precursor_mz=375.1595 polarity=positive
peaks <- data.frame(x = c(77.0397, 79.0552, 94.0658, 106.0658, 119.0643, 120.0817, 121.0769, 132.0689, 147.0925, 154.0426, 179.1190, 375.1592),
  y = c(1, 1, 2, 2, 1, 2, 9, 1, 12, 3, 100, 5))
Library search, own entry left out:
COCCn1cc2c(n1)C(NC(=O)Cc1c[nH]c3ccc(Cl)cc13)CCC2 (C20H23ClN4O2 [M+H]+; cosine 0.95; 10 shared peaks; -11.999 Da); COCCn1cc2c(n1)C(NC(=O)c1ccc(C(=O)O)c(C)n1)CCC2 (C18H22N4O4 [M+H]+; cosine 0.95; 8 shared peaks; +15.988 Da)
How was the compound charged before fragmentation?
[M+H]+
Monoisotopic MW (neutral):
374.1510
Formulas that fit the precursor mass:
C19H23ClN4O2 (+3.4 ppm), C17H24F6S (+5.2 ppm), C15H25F3O7 (-8.1 ppm); 100 CHNOPSFCl formulas within 10 ppm
Based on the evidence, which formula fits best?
C19H23ClN4O2
Proposed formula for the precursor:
C19H24ClN4O2+
Major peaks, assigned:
147.0925 C9H11N2+; 121.0769 C7H9N2+
2D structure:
COCCn1cc2c(n1)C(NC(=O)N1Cc3cccc(Cl)c3C1)CCC2
MS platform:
Bruker timsTOF Pro 2
CE:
stepped 20/40/60 eV
